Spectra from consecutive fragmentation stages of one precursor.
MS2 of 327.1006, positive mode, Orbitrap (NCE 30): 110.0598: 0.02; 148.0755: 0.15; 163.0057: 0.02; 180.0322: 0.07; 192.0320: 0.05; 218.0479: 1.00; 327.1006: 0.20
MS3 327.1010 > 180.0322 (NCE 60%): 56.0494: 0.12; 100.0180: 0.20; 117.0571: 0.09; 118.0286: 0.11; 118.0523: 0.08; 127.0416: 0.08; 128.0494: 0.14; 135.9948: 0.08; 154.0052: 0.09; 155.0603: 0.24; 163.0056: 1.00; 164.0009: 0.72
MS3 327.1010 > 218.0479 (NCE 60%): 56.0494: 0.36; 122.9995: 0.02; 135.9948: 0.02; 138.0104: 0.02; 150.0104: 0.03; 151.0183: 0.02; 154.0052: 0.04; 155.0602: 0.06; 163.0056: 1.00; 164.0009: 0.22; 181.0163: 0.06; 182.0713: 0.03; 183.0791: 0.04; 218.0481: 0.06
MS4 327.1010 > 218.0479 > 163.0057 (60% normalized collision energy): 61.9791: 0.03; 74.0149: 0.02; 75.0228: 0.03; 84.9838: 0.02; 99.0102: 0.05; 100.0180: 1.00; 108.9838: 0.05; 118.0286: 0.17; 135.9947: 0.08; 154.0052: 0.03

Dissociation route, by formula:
C17H16ClN4O+ -(C9H9NO)-> C8H7ClN3+
C17H16ClN4O+ -(C6H7NO)-> C11H9ClN3+ -(C3H5N)-> C8H4ClN2+
Q: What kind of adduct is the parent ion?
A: [M+H]+
Q: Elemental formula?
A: C17H15ClN4O
Q: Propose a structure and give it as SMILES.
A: Cc1cc(OC2CN(c3ncnc4ccc(Cl)cc34)C2)ccn1
